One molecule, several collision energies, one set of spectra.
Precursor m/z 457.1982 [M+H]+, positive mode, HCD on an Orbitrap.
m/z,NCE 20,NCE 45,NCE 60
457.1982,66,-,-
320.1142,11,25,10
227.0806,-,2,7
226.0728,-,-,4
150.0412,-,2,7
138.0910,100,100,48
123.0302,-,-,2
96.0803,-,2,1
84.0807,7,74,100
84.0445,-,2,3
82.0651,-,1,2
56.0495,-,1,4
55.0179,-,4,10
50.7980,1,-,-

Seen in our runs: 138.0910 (C8H12NO+) tops the low-energy scan, 84.0807 (C5H10N+) tops the high-energy scan.
Q: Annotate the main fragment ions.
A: 320.1142 C17H14N5O2+; 138.0910 C8H12NO+; 84.0807 C5H10N+; 55.0179 C3H3O+
Q: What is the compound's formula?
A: C25H24N6O3
Q: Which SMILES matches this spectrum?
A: Nc1ncnc2c1n(-c1ccc(Oc3ccccc3)cc1)c(=O)n2C1CCCN(C(=O)C=C)C1
